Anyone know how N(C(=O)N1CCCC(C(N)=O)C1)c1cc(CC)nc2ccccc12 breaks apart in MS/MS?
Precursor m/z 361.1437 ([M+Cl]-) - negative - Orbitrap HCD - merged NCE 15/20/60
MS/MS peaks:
**S [over 30%]** 325.166 [C18H21N4O2-], 127.088 [C6H11N2O-]
**M [5 to 30%]** 58.030 [C2H4NO-], 171.093 [C11H11N2-]
